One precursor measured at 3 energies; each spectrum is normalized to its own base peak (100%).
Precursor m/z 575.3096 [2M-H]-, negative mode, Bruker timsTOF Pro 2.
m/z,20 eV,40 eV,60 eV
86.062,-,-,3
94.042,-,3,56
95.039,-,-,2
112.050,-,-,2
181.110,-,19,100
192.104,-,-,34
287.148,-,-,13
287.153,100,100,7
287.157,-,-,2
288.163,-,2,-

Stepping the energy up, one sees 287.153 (C15H19N4O2-) lose its lead to 181.110 (C8H13N4O-).
FRAGMENTS: 287.153 C15H19N4O2-, 192.104 C11H14NO2-, 181.110 C8H13N4O-, 94.042 C4H4N3-
FORMULA: C15H20N4O2
SMILES: CC(NC(=O)C(C)(C)Cc1ccc(O)cc1)c1nc[nH]n1
NAME: 3-(4-hydroxyphenyl)-2,2-dimethyl-N-[1-(1H-1,2,4-triazol-3-yl)ethyl]propanamide
